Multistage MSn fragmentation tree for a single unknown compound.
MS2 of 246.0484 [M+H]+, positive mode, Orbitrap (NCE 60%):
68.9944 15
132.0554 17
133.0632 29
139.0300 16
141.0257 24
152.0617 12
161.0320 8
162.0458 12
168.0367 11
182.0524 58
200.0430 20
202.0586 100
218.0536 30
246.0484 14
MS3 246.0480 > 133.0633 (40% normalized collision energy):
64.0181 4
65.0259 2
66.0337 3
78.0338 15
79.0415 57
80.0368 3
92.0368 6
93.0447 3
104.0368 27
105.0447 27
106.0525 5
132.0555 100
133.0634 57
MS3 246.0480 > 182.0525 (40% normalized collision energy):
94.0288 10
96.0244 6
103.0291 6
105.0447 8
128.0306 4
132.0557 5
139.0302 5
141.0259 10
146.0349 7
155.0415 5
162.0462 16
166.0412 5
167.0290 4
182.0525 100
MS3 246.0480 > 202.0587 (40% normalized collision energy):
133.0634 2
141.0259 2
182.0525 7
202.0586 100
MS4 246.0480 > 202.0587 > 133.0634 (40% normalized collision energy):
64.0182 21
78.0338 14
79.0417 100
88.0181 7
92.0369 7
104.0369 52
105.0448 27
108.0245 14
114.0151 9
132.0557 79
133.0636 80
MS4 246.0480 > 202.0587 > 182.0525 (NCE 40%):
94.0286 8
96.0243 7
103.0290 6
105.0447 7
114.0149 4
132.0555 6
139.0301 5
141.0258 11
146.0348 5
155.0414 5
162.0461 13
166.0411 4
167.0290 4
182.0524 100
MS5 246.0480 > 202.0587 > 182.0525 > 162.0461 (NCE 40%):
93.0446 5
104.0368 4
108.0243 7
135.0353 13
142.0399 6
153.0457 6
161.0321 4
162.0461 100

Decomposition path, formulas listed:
C9H7F3N3O2+ -(C2F3O2)-> C7H7N3+
C9H7F3N3O2+ -(CHFO2)-> C8H6F2N3+
C9H7F3N3O2+ -(CO2)-> C8H7F3N3+ -(CF3)-> C7H7N3+
C9H7F3N3O2+ -(CO2)-> C8H7F3N3+ -(FH)-> C8H6F2N3+ -(FH)-> C8H5FN3+
{"formula": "C9H6F3N3O2", "smiles": "Cn1c(C(F)(F)F)nc2cncc(C(=O)O)c21"}
